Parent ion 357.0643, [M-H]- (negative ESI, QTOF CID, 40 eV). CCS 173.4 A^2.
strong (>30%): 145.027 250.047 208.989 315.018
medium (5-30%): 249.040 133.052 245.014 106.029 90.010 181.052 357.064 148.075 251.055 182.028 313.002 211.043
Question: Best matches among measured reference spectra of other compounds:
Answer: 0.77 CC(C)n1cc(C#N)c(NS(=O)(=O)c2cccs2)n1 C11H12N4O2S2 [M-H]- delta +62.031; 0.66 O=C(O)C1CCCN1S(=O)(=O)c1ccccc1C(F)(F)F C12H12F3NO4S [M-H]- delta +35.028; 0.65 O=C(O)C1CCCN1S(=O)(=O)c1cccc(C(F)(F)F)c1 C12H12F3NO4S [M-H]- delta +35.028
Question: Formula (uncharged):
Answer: C14H13F3N4O2S
Question: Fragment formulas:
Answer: 315.018 C11H6F3N4O2S-; 245.014 C10H5N4O2S-; 208.989 C7H4F3O2S-; 145.027 C7H4F3-; 133.052 C6H5N4-
Question: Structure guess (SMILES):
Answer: c1c(C#N)c(NS(=O)(=O)c2ccccc2C(F)(F)F)nn1C(C)C
